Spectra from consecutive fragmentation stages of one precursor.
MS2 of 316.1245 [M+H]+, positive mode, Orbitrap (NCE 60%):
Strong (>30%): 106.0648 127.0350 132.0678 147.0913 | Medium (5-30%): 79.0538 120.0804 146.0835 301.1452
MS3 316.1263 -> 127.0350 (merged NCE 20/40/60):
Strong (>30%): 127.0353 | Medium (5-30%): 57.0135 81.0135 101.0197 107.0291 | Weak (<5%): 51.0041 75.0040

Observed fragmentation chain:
C17H16F2N3O+ -(C10H11N3O)-> C7H5F2+
Q: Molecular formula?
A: C17H15F2N3O
Q: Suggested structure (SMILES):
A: Cn1cc(NC(=O)NCc2c(F)cccc2F)c2ccccc21
